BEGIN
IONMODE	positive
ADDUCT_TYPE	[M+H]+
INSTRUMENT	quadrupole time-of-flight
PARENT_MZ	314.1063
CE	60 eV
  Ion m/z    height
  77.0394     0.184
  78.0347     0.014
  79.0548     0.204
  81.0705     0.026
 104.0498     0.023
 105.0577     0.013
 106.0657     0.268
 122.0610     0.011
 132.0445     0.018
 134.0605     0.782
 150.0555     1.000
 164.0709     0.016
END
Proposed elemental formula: C14H19NO5S. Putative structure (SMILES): CN(c1ccc(C(=O)O)cc1)S(=O)(=O)CC1CCCCO1. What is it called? 4-[N-methyl(oxan-2-yl)methanesulfonamido]benzoic acid.
